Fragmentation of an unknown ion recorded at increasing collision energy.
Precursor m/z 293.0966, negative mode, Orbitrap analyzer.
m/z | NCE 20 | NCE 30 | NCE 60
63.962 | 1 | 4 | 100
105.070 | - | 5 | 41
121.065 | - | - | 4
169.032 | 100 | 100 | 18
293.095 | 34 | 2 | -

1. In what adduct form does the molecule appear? [M-H]-
2. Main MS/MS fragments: 105.070 C8H9-; 63.962 O2S-
3. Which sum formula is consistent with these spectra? C14H18N2O3S
4. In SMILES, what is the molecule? Cc1ccc(S(=O)(=O)Nc2cc(C(C)C)on2)c(C)c1
